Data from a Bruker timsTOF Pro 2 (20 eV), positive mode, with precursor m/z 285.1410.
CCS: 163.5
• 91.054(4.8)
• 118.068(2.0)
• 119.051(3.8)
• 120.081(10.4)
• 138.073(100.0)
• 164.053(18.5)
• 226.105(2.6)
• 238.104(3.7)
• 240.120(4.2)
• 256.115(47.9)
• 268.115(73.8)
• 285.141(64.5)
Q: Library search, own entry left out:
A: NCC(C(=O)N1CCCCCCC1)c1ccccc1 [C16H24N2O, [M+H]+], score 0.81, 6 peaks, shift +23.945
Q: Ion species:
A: [M+H]+
Q: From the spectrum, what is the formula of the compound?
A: C14H18F2N2O2
Q: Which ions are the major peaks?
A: 268.115 C14H16F2NO2+, 256.115 C13H16F2NO2+, 164.053 C6H8F2NO2+, 138.073 C5H10F2NO+, 120.081 C8H10N+
Q: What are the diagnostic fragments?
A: 91.054 = benzyl/tropylium
Q: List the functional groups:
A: amide, primary amine, benzene ring
Q: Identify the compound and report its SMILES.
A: NCC(C(=O)N1CCOCC(F)(F)C1)c1ccccc1
Q: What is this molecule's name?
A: 3-amino-1-(6,6-difluoro-1,4-oxazepan-4-yl)-2-phenylpropan-1-one
